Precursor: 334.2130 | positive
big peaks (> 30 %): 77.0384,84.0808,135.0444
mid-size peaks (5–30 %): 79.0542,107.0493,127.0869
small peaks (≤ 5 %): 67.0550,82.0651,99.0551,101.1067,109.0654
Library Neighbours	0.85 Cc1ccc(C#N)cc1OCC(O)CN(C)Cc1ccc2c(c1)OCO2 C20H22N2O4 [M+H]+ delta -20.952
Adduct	[M+H]+
Formula	C18H27N3O3
Fragments	135.0444 C8H7O2+; 127.0869 C6H11N2O+; 84.0808 C5H10N+; 79.0542 C6H7+; 77.0384 C6H5+
Rdbe	7
Smiles	Cc1cccc(C(=O)NC2CCN(C(=O)NC(C)(C)C)CC2)c1O
Instrument	Bruker timsTOF Pro 2
Collision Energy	60 eV
Ccs	183.4
